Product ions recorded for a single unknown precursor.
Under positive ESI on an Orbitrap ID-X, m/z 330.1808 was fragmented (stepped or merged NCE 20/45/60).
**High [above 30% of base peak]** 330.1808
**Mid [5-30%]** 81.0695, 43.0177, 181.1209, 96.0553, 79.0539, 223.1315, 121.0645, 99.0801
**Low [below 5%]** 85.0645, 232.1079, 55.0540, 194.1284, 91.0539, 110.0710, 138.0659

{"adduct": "[M+H]+", "precursor_ion": "C18H24N3O3+", "fragments": "181.1209 C9H15N3O+, 81.0695 C6H9+, 43.0177 C2H3O+", "formula": "C18H23N3O3", "rdbe": "9", "smiles": "Cc1ccccc1OCC(=O)Nc1cnn(CC2CCCCO2)c1"}
